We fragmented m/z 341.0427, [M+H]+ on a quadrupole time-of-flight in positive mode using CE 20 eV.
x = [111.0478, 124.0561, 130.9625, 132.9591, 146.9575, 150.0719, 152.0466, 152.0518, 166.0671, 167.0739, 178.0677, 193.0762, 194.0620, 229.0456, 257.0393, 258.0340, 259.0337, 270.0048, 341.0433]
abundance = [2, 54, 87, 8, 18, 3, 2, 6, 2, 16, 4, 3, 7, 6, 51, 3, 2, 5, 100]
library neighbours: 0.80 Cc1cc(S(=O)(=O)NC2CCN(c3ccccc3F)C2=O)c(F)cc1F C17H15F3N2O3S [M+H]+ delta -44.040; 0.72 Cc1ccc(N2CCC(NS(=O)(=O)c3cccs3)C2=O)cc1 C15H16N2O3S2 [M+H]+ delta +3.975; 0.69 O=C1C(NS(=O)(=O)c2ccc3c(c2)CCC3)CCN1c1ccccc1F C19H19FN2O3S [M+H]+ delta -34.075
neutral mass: 340.0352
formula: C14H13FN2O3S2
fragments: 257.0393 C10H10FN2O3S+; 167.0739 C9H10FNO+; 150.0719 C9H9FN+; 130.9625 C4H3OS2+; 124.0561 C7H7FN+
rdbe: 9
smiles: O=C1C(NS(=O)(=O)c2cccs2)CCN1c1ccccc1F
